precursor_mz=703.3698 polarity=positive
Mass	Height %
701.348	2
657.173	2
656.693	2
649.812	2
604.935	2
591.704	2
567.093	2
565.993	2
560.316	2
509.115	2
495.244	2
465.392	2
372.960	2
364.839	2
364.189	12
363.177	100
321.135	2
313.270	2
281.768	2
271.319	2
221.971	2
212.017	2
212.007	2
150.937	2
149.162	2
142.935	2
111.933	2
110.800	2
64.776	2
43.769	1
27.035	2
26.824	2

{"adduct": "[2M+Na]+", "neutral_mass": "340.1899", "formula": "C19H24N4O2", "rdbe": "10", "smiles": "COc1ccc2c(c1)CN(C1CCCN(c3cnn(C)c3)C1=O)CC2", "instrument": "Bruker timsTOF Pro 2", "collision_energy": "20 eV", "ccs": "254.5"}
